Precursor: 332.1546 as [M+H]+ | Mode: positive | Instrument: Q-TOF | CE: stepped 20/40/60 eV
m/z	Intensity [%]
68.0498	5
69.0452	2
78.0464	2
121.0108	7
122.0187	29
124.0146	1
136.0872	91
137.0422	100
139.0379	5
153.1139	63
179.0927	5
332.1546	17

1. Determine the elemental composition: C16H21N5OS
2. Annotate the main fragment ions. 179.0927 C8H11N4O+; 153.1139 C7H13N4+; 137.0422 C8H9S+; 136.0872 C7H10N3+; 122.0187 C7H6S+; 121.0108 C7H5S+; 68.0498 C4H6N+
3. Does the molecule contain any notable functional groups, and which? urea; thioether; benzene ring
4. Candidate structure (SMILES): CSc1ccc(CNC(=O)NC2CCCn3nc(C)nc32)cc1
5. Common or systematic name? 3-{2-methyl-5H,6H,7H,8H-[1,2,4]triazolo[1,5-a]pyridin-8-yl}-1-{[4-(methylsulfanyl)phenyl]methyl}urea
